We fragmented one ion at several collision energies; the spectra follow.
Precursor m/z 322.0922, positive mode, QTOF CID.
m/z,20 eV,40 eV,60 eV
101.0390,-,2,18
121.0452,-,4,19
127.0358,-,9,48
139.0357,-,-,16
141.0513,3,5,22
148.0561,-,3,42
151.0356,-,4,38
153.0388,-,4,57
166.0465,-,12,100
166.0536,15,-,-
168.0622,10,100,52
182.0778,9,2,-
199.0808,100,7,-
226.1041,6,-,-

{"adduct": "[M+H]+", "fragments": "168.0622 C9H8F2N+, 166.0536 C5H12NO3S+, 166.0465 C9H6F2N+, 151.0356 C9H5F2+, 148.0561 C9H7FN+, 141.0513 C8H7F2+, 139.0357 C8H5F2+, 127.0358 C7H5F2+", "formula": "C13H17F2NO4S", "smiles": "COCCS(=O)(=O)N1CCOC(c2ccc(F)cc2F)C1"}
